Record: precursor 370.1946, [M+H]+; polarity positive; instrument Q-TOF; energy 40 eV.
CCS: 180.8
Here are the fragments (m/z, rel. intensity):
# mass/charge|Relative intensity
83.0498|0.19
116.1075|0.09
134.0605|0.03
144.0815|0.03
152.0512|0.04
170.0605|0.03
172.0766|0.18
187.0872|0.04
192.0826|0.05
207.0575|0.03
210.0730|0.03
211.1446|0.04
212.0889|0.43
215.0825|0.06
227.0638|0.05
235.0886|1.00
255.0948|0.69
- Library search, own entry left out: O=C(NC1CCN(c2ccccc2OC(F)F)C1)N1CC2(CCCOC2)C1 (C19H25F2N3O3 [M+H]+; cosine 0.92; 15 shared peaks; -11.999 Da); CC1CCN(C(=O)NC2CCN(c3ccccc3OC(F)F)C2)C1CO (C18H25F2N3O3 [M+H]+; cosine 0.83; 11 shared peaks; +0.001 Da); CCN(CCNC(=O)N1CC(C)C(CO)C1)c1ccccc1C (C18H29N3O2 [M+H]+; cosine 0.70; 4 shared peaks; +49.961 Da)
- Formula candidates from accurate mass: C16H30F2NO4P (-2.0 ppm), C18H25F2N3O3 (+2.5 ppm), C14H24FN9S (+3.7 ppm), C15H32ClN3O3S (+5.5 ppm); 50 CHNOPSFCl formulas within 10 ppm
- What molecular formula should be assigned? C18H25F2N3O3
- Molecular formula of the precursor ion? C18H26F2N3O3+
- Functional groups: aniline nitrogen; urea; benzene ring; pyrrolidine
- Structure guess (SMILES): CN(CC1CCOC1)C(=O)NC1CCN(c2ccccc2OC(F)F)C1
